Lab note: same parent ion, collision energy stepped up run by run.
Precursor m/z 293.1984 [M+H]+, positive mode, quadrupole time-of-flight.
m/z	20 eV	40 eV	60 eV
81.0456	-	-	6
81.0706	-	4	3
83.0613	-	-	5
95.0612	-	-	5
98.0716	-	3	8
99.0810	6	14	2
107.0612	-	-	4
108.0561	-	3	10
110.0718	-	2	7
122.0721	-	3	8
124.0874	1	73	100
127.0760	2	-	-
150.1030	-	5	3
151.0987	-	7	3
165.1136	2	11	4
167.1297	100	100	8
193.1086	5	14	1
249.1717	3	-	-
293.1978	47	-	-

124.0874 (C6H10N3+) becomes the base peak at high energy, while 167.1297 (C8H15N4+) holds that role at low energy.
FRAGMENTS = 193.1086 C9H13N4O+, 167.1297 C8H15N4+, 165.1136 C8H13N4+, 124.0874 C6H10N3+, 108.0561 C5H6N3+, 99.0810 C6H11O+
FORMULA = C15H24N4O2
SMILES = Cc1cc(N2CCN(C(=O)C3CCCOC3C)CC2)n[nH]1
